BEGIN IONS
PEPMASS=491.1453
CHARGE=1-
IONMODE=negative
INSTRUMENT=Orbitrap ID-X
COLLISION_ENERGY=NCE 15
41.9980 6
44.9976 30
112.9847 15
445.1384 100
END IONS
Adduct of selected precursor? [M+HCOO]-. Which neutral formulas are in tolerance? C20H23ClN6O4 (+0.4 ppm), C13H25F2N6O7P (-4.4 ppm), C21H23F5N2OS (+4.4 ppm); 130 CHNOPSFCl formulas within 5 ppm. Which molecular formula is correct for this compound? C20H23ClN6O4. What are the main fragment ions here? 445.1384 C20H22ClN6O4-, 41.9980 CNO-. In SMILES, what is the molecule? Cn1c(=O)n(Cc2ccc(Cl)cc2)c(=O)c2c1nc(CN1CCOCC1)n2CC(N)=O.
